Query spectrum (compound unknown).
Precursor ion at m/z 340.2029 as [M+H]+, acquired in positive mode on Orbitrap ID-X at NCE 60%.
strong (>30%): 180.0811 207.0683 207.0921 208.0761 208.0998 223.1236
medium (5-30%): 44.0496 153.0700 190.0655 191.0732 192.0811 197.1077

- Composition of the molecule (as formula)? C20H25N3O2
- Annotated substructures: amide; alcohol; tertiary amine; benzene ring; indole
- SMILES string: CCC(CO)NC(=O)C1C=C2c3cccc4[nH]cc(c34)CC2N(C)C1
- Give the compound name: methylergonovine
